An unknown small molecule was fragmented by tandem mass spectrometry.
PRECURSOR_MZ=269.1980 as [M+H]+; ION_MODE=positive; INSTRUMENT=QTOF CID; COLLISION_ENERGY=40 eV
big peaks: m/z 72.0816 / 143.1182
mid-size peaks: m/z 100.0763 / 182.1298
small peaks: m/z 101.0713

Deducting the [M+H]+ adduct from the precursor gives 269.1980 - 1.0073 = 268.1907 Da.
Candidates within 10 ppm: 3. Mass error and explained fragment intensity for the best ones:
C10H25FN4O3 -1.3 ppm, 38%
C13H24N4O2 +3.0 ppm, 100%
C8H25ClN8 +6.2 ppm, 28%
Scoring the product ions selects C13H24N4O2 (mass error +3.0 ppm, RDBE 4).
MS2 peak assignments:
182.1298 C9H16N3O+, loss of C4H9NO
143.1182 C7H15N2O+, loss of C6H10N2O
101.0713 C4H9N2O+, loss of C9H16N2O
100.0763 C5H10NO+, loss of C8H15N3O
72.0816 C4H10N+, loss of C9H15N3O2
Putative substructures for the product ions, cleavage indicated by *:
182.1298 *CN(C)Cc1nnc(C(C)(C)C)o1
143.1182 *CN(C)CC(=O)NC(C)C
101.0713 *CN(C)CC(=O)N*
100.0763 *CC(=O)NC(C)C
So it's CC(C)NC(=O)CN(C)Cc1nnc(C(C)(C)C)o1, which fits C13H24N4O2.
